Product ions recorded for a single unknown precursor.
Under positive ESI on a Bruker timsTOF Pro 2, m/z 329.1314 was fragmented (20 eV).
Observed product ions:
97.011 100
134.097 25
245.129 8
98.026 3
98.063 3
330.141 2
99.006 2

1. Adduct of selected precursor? [M+H]+
2. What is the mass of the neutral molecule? 328.1245
3. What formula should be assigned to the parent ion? C18H21N2O2S+
4. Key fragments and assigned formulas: 245.129 C14H17N2O2+; 134.097 C9H12N+; 97.011 C5H5S+
5. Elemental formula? C18H20N2O2S
6. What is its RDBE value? 10
7. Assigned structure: O=C1CCC(C(=O)N(CCc2ccccc2)Cc2cccs2)N1
